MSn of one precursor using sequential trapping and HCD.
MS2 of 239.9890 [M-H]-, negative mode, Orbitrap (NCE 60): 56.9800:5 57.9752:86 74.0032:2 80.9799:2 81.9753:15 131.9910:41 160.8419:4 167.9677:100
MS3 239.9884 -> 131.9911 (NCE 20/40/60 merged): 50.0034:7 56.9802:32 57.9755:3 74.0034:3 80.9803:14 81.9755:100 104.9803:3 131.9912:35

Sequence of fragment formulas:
C10H7ClNO2S- -(C3H5ClO2)-> C7H2NS-
Q: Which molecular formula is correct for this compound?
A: C10H8ClNO2S
Q: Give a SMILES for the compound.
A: O=C(O)CCc1nc2cc(Cl)ccc2s1
